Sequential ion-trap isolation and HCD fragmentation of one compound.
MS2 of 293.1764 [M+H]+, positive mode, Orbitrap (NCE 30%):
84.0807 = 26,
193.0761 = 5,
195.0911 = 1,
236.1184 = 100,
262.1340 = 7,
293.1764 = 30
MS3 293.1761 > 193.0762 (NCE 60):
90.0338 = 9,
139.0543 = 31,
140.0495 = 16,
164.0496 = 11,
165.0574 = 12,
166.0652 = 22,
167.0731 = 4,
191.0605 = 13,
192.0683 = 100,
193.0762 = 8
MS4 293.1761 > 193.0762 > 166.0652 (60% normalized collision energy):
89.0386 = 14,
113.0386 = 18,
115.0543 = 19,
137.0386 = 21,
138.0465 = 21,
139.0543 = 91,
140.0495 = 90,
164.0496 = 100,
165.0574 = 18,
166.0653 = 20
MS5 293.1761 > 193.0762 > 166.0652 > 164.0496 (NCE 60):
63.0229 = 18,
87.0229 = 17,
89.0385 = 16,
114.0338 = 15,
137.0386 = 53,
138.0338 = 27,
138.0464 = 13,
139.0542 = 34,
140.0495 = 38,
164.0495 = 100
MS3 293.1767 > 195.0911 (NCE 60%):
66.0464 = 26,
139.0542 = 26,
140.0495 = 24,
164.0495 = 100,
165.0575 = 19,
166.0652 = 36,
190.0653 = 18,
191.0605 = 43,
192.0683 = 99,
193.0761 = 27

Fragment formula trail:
C18H21N4+ -(C5H12N2)-> C13H9N2+ -(CHN)-> C12H8N+ -(H2)-> C12H6N+
C18H21N4+ -(C5H10N2)-> C13H11N2+
Write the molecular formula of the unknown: C18H20N4. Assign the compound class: Dibenzodiazepines. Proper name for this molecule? Deschloroclozapine. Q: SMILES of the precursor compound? CN1CCN(C2=Nc3ccccc3Nc3ccccc32)CC1.
